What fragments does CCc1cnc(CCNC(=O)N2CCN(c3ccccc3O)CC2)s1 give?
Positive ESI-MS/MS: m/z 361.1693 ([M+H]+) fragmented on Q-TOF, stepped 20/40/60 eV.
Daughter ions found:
183.0594 [999] | 179.1186 [597] | 140.0534 [441] | 136.0764 [112] | 125.0300 [66] | 127.0455 [49] | 361.1700 [49] | 87.0271 [49]
Collision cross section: 194.4
